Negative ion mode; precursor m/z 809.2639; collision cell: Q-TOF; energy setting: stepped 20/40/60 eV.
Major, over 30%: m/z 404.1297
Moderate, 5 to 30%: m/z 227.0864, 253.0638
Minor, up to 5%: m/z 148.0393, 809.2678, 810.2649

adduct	[2M-H]-
formula	C19H23N3O5S
fragments	253.0638 C11H13N2O3S-
name	3-[(1,3-dioxaindan-5-yl)methyl]-1-({3-[(propan-2-yl)sulfamoyl]phenyl}methyl)urea
smiles	c12cc(CNC(=O)NCc3cccc(S(=O)(=O)NC(C)C)c3)ccc1OCO2
